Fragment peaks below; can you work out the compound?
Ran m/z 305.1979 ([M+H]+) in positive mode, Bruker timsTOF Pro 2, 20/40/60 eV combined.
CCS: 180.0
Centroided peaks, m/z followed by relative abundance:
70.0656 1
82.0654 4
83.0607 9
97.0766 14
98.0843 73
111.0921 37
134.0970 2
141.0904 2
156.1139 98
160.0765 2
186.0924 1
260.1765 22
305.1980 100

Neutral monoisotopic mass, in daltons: 304.1899
What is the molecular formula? C16H24N4O2
rdbe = 7
Predicted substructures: amide; tertiary amine; benzene ring; piperazine
Identify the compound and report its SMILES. CCc1cccc(NC(=O)CN2CCN(CC(N)=O)CC2)c1
